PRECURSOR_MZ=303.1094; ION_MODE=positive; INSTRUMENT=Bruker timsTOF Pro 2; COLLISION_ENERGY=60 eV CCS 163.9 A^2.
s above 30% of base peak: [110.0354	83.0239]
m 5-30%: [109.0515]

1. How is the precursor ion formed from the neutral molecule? [M+H]+
2. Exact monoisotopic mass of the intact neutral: 302.1015
3. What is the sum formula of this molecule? C14H14N4O4
4. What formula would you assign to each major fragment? 110.0354 C4H4N3O+; 109.0515 C4H5N4+
5. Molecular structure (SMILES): Cn1ncc(C(=O)N2CCOc3ccccc3C2C(=O)O)n1
